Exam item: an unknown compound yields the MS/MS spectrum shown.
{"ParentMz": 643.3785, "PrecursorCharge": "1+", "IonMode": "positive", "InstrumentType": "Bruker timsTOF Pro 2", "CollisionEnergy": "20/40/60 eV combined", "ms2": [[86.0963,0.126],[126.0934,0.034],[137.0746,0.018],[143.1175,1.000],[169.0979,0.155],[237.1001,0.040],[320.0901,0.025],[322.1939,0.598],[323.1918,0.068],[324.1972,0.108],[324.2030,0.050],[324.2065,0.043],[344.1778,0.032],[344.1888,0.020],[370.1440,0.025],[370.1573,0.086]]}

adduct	[2M+H]+
precursor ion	C34H49F2N6O4+
fragments	143.1175 C7H15N2O+, 86.0963 C5H12N+
formula	C17H24FN3O2
smiles	C(Cc1ccc(F)cc1C)NC(=O)NCC(=O)N1CCCCC1
